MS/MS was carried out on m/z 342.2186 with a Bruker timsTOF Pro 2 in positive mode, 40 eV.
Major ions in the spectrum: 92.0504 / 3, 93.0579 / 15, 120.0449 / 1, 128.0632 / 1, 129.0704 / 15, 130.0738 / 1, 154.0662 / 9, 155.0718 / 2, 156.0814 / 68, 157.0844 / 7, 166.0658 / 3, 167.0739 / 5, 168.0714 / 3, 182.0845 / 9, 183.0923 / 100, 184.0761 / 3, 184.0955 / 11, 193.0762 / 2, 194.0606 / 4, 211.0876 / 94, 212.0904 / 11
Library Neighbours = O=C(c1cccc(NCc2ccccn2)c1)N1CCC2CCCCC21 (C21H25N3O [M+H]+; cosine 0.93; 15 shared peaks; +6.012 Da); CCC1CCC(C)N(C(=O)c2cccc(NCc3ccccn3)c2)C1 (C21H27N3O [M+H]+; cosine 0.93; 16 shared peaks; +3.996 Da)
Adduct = [M+H]+
Neutral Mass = 341.2103
Candidate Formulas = C13H27N9S (+0.9 ppm), C20H27N3O2 (+2.9 ppm), C10H25F2N9O2 (+4.1 ppm), C16H33ClFNO3 (-5.8 ppm); 28 CHNOPSFCl formulas within 10 ppm
Formula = C20H27N3O2
Groups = amide; alcohol; aniline nitrogen; benzene ring; pyridine
Smiles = C(O)(C(C)C)C(CC)NC(=O)c1cccc(NCc2ccccn2)c1
